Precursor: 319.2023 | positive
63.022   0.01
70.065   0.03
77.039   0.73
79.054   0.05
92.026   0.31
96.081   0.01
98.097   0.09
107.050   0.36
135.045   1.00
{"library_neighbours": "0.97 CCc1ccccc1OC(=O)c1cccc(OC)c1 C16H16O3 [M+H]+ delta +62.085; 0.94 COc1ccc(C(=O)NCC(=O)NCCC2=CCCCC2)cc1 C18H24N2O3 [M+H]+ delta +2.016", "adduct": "[M+H]+", "formula": "C18H26N2O3", "smiles": "COc1ccc(C(=O)NC2CCN(CC3CCOC3)CC2)cc1", "instrument": "Bruker timsTOF Pro 2", "collision_energy": "60 eV", "ccs": "180.7"}
